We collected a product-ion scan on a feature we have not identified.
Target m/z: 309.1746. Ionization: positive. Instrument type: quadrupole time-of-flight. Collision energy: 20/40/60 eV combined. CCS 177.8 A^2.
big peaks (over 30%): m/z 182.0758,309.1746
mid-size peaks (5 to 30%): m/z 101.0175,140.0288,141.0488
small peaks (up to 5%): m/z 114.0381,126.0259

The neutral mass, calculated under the [M+H]+ assumption, is 309.1746 - 1.0073 = 308.1673 Da.
Tolerance 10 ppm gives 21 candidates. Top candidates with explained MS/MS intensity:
C15H24N4OS +0.8 ppm, 100%
C12H22F2N4O3 +4.3 ppm, 97%
C8H21FN10S +5.8 ppm, 100%
C15H24N4OS and C8H21FN10S tie on the fragments. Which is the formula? C15H24N4OS (+0.8 ppm, RDBE 6).
Key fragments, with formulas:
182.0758 C8H12N3S+, loss of C7H13NO
140.0288 C5H6N3S+, loss of C10H19NO
It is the C15H24N4OS compound drawn as Cc1nn2c(CNC3(C)CCOCC3)c(C(C)C)nc2s1.
